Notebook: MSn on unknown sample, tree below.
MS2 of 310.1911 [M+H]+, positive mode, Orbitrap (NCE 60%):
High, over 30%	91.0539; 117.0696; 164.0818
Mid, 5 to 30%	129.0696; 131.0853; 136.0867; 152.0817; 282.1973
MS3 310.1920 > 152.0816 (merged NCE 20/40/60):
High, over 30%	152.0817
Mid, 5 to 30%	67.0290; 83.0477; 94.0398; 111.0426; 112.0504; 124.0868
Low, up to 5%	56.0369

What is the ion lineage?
C19H24N3O+ -(C12H14)-> C7H10N3O+
formula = C19H23N3O
smiles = O=c1c(N2CCC(Cc3ccccc3)CC2)nccn1C1CC1
